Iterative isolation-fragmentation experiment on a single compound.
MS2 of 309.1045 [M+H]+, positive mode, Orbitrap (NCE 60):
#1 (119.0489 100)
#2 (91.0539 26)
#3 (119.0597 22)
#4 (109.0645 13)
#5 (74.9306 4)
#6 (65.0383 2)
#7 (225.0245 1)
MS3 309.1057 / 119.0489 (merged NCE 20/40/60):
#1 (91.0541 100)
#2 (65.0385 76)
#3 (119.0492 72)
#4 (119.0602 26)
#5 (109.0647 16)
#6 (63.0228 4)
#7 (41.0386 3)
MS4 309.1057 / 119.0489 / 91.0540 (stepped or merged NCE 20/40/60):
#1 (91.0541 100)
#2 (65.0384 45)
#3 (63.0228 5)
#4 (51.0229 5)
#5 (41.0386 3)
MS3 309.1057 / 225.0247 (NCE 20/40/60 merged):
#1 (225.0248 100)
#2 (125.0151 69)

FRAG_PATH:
C18H17N2OS+, minus C10H10N2S gives C8H7O+, minus CO gives C7H7+
1. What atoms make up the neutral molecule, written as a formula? C18H16N2OS
2. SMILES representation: Cc1ccc(C(=O)Nc2ncc(Cc3ccccc3)s2)cc1
